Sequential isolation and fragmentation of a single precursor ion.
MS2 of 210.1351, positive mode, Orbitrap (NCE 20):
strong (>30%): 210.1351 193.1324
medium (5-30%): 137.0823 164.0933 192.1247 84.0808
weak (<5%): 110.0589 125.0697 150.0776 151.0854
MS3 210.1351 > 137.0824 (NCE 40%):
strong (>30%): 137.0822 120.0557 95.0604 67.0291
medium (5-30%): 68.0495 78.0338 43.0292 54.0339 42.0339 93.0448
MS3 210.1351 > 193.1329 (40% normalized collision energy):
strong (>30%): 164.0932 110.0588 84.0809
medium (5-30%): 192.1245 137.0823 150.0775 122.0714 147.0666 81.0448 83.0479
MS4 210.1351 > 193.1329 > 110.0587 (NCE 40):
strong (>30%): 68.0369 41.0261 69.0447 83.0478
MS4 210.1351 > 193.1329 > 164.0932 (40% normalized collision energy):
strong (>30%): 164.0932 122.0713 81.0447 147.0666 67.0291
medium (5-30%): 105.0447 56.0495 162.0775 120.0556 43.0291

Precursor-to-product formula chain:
C9H16N5O+ -(C3H7NO)-> C6H9N4+
C9H16N5O+ -(HO)-> C9H15N5+ -(C5H9N)-> C4H6N4+
C9H16N5O+ -(HO)-> C9H15N5+ -(C2H5)-> C7H10N5+
Precursor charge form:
[M+H]+
Which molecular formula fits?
C9H15N5O
Which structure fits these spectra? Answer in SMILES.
C1CCN(c2cc(N)n(O)c(=N)n2)CC1
Putative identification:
minoxidil
